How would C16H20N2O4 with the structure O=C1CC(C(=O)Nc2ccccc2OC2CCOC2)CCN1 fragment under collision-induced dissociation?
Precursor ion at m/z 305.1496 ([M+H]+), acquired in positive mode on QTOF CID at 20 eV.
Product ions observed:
Peak m/z = 98.061; 126.055; 180.102; 217.097; 218.091; 235.108; 288.125; 305.150
height = 4; 100; 13; 6; 4; 14; 5; 40
label = C5H8NO+; C6H8NO2+; C10H14NO2+; C12H13N2O2+; -; C12H15N2O3+; C16H18NO4+; C16H21N2O4+
